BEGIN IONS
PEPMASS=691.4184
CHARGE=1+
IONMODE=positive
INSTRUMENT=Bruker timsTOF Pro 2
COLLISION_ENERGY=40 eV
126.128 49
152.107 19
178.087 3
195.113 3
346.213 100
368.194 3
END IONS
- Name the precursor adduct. [2M+H]+
- Molecular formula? C19H27N3O3
- Can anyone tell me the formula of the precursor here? C38H55N6O6+
- Top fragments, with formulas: 346.213 C19H28N3O3+; 152.107 C9H14NO+; 126.128 C8H16N+
- SMILES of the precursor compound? COCC(=O)Nc1cccc(CNC(=O)N2CCCC3CCCC32)c1
